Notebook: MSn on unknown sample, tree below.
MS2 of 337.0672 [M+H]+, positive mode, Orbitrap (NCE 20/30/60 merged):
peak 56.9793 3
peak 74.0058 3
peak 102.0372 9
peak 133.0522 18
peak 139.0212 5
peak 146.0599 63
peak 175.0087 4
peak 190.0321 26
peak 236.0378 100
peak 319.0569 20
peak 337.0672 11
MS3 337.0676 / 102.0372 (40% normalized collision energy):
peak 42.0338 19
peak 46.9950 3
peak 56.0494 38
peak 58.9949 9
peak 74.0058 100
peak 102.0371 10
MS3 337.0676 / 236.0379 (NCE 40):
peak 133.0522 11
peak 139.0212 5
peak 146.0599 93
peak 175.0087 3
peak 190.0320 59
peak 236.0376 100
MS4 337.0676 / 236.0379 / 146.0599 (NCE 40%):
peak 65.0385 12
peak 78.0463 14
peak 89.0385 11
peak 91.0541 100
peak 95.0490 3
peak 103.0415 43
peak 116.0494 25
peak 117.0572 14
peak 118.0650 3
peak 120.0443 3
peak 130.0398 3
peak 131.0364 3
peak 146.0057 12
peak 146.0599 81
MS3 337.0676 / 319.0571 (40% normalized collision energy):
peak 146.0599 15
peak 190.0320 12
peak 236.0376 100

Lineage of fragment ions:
C15H17N2O3S2+, minus C11H9NO3S gives C4H8NS+
C15H17N2O3S2+, minus H2O gives C15H15N2O2S2+
- Provide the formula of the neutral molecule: C15H16N2O3S2
- Inferred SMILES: COc1ccc(-c2nc(C(=O)N3CC[S+]([O-])CC3)cs2)cc1
